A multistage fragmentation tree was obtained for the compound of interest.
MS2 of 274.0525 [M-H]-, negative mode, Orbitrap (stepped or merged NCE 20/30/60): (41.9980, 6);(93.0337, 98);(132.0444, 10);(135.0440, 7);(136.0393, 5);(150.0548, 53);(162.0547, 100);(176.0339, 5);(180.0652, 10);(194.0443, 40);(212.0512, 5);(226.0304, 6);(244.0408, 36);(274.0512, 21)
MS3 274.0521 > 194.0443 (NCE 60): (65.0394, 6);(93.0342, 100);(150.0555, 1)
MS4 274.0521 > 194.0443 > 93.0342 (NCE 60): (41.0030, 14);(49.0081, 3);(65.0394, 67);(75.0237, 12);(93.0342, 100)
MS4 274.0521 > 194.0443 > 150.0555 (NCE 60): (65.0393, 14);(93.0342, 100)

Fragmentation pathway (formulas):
C11H10F2NO5- -(C2H2F2O)-> C9H8NO4- -(C3H3NO3)-> C6H5O-
C11H10F2NO5- -(C2H2F2O)-> C9H8NO4- -(CO2)-> C8H8NO2-
formula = C11H11F2NO5
smiles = O=C(NC(CO)C(=O)O)c1ccccc1OC(F)F
